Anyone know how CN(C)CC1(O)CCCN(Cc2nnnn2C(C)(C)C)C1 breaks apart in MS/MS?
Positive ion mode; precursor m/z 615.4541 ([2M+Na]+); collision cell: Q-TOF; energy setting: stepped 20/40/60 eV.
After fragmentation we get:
<peaks>
319.2224|100.0 C14H28N6NaO+
263.1595|23.8 C10H20N6NaO+
193.1318|6.6 C9H18N2NaO+
</peaks>
